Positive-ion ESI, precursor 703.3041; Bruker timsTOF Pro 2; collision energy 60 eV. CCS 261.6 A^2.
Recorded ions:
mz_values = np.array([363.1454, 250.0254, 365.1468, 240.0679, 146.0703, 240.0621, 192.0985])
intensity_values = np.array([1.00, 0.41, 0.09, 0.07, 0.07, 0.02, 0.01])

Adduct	[2M+Na]+
Formula	C15H24N4O3S
Smiles	CC1CCCCC1NC(=O)CS(=O)(=O)c1nnc(C2CC2)n1C
